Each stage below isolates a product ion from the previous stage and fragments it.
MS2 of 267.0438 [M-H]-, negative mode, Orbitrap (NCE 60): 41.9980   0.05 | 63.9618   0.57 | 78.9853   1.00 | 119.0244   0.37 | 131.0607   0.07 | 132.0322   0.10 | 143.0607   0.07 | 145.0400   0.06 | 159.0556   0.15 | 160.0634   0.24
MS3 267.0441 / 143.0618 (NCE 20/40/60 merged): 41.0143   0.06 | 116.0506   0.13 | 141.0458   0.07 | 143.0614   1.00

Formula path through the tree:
C11H11N2O4S-, minus C2H4O4S gives C9H7N2-
1. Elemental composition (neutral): C11H12N2O4S
2. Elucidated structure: CS(=O)(=O)c1ncc(C#CCCCC(=O)O)cn1
